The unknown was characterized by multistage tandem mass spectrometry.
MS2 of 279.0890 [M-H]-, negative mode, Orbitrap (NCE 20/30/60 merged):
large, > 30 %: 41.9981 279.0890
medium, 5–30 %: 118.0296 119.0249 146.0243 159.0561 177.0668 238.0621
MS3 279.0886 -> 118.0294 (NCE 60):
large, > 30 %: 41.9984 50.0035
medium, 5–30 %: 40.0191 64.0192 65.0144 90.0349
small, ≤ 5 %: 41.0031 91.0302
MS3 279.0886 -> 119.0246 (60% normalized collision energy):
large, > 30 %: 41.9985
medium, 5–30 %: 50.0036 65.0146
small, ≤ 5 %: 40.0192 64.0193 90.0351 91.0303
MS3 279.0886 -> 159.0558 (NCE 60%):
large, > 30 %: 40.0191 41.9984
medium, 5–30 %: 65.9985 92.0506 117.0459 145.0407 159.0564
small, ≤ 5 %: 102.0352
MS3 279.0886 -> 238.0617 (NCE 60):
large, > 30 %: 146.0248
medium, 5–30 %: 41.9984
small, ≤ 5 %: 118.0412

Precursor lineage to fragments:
C15H11N4O2- -(C8H7N3O)-> C7H4NO-
C15H11N4O2- -(C9H8N2O)-> C6H3N2O-
C15H11N4O2- -(C6H4N2O)-> C9H7N2O-
C15H11N4O2- -(C2H3N)-> C13H8N3O2-
What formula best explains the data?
C15H12N4O2
Best-matching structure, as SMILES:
Cc1noc(-c2ccccc2C(=O)Nc2ccncc2)n1
